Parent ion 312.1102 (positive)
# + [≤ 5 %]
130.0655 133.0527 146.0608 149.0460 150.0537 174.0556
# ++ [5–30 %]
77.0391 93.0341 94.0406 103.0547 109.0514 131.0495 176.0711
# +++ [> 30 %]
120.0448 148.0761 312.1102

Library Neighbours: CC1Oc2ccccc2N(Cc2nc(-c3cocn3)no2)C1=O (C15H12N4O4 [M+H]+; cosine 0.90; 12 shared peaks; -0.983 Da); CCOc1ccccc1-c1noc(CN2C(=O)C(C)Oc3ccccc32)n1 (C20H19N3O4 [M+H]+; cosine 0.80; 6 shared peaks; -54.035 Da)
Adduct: [M+H]+
Candidate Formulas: C15H13N5O3 (+3.5 ppm), C11H17F3N3O2P (+6.0 ppm), C9H14N9O2P (+6.8 ppm); 40 CHNOPSFCl formulas within 10 ppm
Formula: C15H13N5O3
Precursor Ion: C15H14N5O3+
Diagnostic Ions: 77.0391 = phenyl
Smiles: CC1Oc2ccccc2N(Cc2nc(-c3ncc[nH]3)no2)C1=O
Instrument: Bruker timsTOF Pro 2
Collision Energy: stepped 20/40/60 eV
Ccs: 178.8
